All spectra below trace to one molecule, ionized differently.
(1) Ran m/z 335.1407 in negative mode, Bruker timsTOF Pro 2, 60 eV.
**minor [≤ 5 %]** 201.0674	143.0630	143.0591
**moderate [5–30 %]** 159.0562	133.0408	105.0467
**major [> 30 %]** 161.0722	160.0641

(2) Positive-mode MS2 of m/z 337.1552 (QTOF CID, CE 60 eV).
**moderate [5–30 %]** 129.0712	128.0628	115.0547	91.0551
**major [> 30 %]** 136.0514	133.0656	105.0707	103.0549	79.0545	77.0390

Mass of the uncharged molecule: 336.1480 from 335.1407 as [M-H]-; 336.1479 from 337.1552 as [M+H]+.
Which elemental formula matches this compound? C20H20N2O3
Which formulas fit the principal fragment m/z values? from the [M-H]- precursor, 161.0722 C9H9N2O-; 160.0641 C9H8N2O-; 159.0562 C9H7N2O-; 133.0408 C7H5N2O-; 105.0467 C6H5N2-
Compound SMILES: c1cc(NC(=O)CC2OCCc3ccccc32)cc2c1NC(=O)CC2
